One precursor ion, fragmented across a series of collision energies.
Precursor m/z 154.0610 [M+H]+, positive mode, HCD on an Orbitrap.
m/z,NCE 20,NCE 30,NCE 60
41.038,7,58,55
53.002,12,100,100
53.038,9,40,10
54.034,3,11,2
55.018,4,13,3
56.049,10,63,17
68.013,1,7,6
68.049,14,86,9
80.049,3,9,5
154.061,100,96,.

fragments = 41.038 C3H5+
formula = C6H7N3O2
smiles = O=C(O)c1cn(C2CC2)nn1
name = 1-Cyclopropyl-1H-1,2,3-triazole-4-carboxylic acid
